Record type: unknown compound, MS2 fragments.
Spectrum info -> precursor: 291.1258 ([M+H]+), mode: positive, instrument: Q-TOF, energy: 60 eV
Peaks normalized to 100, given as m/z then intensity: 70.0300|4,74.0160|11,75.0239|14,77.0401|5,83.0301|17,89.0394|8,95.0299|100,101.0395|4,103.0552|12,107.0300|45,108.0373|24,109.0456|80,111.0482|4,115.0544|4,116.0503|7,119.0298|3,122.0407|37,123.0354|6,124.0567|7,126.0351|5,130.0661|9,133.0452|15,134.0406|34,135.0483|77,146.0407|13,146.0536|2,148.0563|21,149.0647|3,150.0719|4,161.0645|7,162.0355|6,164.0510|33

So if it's [M+H]+, the molecule itself is 291.1258 - 1.0073 = 290.1185 Da.
10 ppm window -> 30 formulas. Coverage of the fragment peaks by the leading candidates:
C11H16F2N4O3 -1.8 ppm, 76%
C14H15FN4O2 +2.1 ppm, 100%
C12H20FN2O3P -3.6 ppm, 76%
C9H16ClFN8 +5.1 ppm, 79%
C11H19FN4O2S -9.5 ppm, 76%
The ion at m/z 70.0300 discriminates the candidates: C14H15FN4O2 gives C3H4NO+, while C9H16ClFN8 offers no subformula.
The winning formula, C14H15FN4O2, shows a +2.1 ppm deviation and RDBE 9.
Product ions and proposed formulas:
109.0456 C7H6F+, loss of C7H10N4O2; fluorobenzyl
95.0299 C6H4F+, loss of C8H12N4O2
70.0300 C3H4NO+, loss of C11H12FN3O
Bond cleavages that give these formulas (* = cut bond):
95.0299 *c1ccc(F)cc1
These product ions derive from Fc1ccc(-n2cc(C(=O)N3CCOCC3C)nn2)cc1, molecular formula C14H15FN4O2.
Stereo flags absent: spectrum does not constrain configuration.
